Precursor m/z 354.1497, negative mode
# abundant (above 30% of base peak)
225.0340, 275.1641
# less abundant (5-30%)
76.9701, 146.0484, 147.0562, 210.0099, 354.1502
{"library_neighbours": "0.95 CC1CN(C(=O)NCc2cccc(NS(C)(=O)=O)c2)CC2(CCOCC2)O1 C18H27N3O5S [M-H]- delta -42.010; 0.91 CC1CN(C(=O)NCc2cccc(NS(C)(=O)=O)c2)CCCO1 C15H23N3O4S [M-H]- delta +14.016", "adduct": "[M-H]-", "candidate_formulas": "C16H25N3O4S (+1.1 ppm), C19H22ClN5 (+1.7 ppm), C17H18FN7O (+3.6 ppm), C12H25N3O9 (-5.9 ppm), C12H18F5N7 (+7.3 ppm); 56 CHNOPSFCl formulas within 10 ppm", "formula": "C16H25N3O4S", "groups": "aniline nitrogen, sulfonamide, urea, benzene ring, morpholine", "name": "2-ethyl-N-[(3-methanesulfonamidophenyl)methyl]-6-methylmorpholine-4-carboxamide", "smiles": "CCC1CN(C(=O)NCc2cccc(NS(C)(=O)=O)c2)CC(C)O1", "instrument": "Bruker timsTOF Pro 2", "collision_energy": "40 eV", "ccs": "186.1"}
